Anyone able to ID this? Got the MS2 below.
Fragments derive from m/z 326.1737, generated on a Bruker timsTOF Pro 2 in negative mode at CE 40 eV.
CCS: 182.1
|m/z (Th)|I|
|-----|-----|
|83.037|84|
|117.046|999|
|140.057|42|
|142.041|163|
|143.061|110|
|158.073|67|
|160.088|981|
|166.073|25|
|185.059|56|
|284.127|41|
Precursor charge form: [M-H]-. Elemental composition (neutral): C16H21N7O. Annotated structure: CC(NC(=O)Cn1cnc(N)n1)c1nc2ccccc2n1C(C)C.
